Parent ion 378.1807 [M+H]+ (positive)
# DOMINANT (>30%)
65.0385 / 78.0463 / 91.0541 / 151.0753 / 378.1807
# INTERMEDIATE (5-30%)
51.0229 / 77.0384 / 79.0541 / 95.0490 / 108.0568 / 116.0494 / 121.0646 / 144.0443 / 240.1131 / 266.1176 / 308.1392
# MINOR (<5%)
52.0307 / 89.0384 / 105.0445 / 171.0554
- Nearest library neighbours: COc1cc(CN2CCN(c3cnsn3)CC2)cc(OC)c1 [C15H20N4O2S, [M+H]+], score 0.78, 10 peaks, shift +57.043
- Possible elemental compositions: C12H21F2N9O3 (-0.3 ppm), C22H23N3O3 (-1.4 ppm), C16H28ClF4NO2 (-2.8 ppm), C16H28ClN3O5 (+4.4 ppm), C15H28N3O6P (+4.9 ppm); 33 CHNOPSFCl formulas within 5 ppm
- Top-ranked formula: C22H23N3O3
- Fragment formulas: 240.1131 C14H14N3O+, 151.0753 C9H11O2+, 91.0541 C7H7+, 78.0463 C6H6+, 77.0384 C6H5+
- Are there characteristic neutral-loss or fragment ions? 91.0541 = benzyl/tropylium, 77.0384 = phenyl
- Structure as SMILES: CCCc1nnc(-c2cc3ccccc3n2Cc2cc(OC)cc(OC)c2)o1
- MS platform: Orbitrap ID-X, MSn scans merged into one pseudo-MS2
- Collision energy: merged NCE 20/30/40/60
